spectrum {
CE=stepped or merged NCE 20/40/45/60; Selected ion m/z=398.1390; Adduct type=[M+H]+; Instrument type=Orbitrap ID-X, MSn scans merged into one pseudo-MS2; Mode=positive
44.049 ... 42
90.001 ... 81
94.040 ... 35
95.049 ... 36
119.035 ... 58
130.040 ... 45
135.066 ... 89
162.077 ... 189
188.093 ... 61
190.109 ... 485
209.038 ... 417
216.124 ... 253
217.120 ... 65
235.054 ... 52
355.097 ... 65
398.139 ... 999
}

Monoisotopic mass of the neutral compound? 397.1321
Can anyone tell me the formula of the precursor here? C18H20N7O2S+
Exercise: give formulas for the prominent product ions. 216.124 C11H14N5+, 209.038 C9H9N2O2S+, 190.109 C9H12N5+, 162.077 C7H8N5+, 135.066 C6H7N4+
Which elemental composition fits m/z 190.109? C9H12N5+
Determine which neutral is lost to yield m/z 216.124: C7H6N2O2S
Anyone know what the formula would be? C18H19N7O2S
In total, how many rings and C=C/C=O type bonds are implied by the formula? 13
Functional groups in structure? sulfonamide; benzene ring; piperazine; imidazole; pyrimidine
Proposed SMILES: CCn1cnc2c(N3CCN(C4=NS(=O)(=O)c5ccccc54)CC3)ncnc21
